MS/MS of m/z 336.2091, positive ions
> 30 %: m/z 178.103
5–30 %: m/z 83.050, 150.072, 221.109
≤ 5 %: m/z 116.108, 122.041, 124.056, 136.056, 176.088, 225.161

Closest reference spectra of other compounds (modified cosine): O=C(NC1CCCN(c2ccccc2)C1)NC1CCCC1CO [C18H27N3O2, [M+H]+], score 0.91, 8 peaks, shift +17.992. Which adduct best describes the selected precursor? [M+H]+. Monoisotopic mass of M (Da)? 335.2009. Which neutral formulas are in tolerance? C19H30NO2P (+1.2 ppm), C18H26FN3O2 (+2.7 ppm), C15H30FN3O2S (-7.3 ppm); 21 CHNOPSFCl formulas within 10 ppm. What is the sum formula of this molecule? C18H26FN3O2. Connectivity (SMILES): CN(CC1CCOC1)C(=O)NC1CCCN(c2ccccc2F)C1. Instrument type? Bruker timsTOF Pro 2. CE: 40 eV. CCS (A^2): 175.8.
